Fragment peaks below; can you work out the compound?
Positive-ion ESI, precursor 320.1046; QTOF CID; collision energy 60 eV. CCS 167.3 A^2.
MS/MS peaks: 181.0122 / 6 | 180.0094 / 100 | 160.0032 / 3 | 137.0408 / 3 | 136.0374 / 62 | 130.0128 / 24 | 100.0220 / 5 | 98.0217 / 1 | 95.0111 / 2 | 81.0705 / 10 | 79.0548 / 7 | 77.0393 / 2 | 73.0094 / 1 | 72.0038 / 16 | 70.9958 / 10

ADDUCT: [M+H]+
FRAGMENTS: 180.0094 C6H5F3NS+; 100.0220 C4H6NS+; 81.0705 C6H9+
FORMULA: C13H16F3N3OS
SMILES: Cc1csc(C(NC(=O)NC2CC3CC3C2)C(F)(F)F)n1
